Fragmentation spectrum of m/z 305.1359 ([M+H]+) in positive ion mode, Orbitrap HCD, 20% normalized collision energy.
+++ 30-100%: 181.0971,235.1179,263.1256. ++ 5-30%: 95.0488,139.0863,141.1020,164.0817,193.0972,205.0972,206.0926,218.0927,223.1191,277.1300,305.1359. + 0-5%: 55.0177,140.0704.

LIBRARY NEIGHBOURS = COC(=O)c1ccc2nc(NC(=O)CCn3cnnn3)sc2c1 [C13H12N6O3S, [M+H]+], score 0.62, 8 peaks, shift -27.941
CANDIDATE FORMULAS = C13H16N6O3 (+0.8 ppm), C13H24N2O2S2 (+2.3 ppm), C7H22Cl2N8O (-2.4 ppm); 19 CHNOPSFCl formulas within 5 ppm
FORMULA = C13H16N6O3
PRECURSOR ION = C13H17N6O3+
NEUTRAL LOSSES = C2H2O (ketene) to 263.1256
GROUPS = amide; methoxy; benzene ring
SMILES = COc1ccc(NC(C)=O)cc1NC(=O)CCn1cnnn1
